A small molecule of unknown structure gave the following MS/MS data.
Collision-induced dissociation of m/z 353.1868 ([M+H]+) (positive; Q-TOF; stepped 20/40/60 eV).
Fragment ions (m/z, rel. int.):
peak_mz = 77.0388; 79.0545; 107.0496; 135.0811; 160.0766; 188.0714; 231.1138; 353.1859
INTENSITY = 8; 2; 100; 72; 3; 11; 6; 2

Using [M+H]+, the arithmetic 353.1868 - 1.0073 gives 352.1795 Da for M.
Q: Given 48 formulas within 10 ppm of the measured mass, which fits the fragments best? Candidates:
C18H25FN2O4 -0.9 ppm, 100%
C21H24N2O3 +2.4 ppm, 100%
C15H25N6O2P +5.3 ppm, 100%
C14H21FN8O2 +6.7 ppm, 100%
Parsimony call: C21H24N2O3 (+2.4 ppm, RDBE 11) beats C18H25FN2O4, which covers the fragments equally but needs more heteroatom kinds.
So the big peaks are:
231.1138 C13H15N2O2+, loss of C8H10O
188.0714 C11H10NO2+, loss of C10H15NO
160.0766 C10H10NO+, loss of C11H15NO2
135.0811 C9H11O+, loss of C12H14N2O2
107.0496 C7H7O+, loss of C14H18N2O2; hydroxybenzyl
77.0388 C6H5+, loss of C15H20N2O3; phenyl
The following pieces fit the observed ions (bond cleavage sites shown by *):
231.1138 *CN(C)C(=O)c1cccc(N2CCCC2=O)c1
188.0714 *C(=O)c1cccc(N2CCCC2=O)c1
160.0766 *c1cccc(N2CCCC2=O)c1
135.0811 *Cc1ccc(OCC)cc1
So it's CCOc1ccc(CN(C)C(=O)c2cccc(N3CCCC3=O)c2)cc1, which fits C21H24N2O3.
